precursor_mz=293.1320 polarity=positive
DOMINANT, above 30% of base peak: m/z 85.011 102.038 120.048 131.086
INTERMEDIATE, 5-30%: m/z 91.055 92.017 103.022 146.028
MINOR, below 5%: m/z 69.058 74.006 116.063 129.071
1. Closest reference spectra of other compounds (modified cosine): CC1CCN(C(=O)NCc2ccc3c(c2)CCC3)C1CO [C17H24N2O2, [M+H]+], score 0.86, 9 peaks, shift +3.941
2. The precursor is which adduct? [M+H]+
3. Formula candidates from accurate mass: C15H20N2O2S (+0.6 ppm), C12H21FN2O3S (-3.3 ppm), C12H18F2N2O4 (+4.3 ppm), C12H18F6O (-5.0 ppm), C12H19ClF2N4 (-6.5 ppm); 30 CHNOPSFCl formulas within 10 ppm
4. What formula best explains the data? C15H20N2O2S
5. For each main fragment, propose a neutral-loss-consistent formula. 131.086 C10H11+; 120.048 C4H10NOS+; 102.038 C4H8NS+
6. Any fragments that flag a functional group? 91.055 = benzyl/tropylium
7. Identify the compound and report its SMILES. CC1c2ccccc2CC1NC(=O)NC1CCS(=O)C1
8. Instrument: Bruker timsTOF Pro 2
9. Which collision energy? 40 eV
10. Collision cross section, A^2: 251.5
